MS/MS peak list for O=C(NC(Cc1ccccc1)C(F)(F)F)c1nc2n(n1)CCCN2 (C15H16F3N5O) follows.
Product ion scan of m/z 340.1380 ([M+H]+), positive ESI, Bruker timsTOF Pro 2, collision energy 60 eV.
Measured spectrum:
- >30%: 123.031 [C4H3N4O+] / 151.062 [C6H7N4O+]
- 5-30%: 95.025 / 109.046
- <5%: 94.004 [C3N3O+] / 169.072
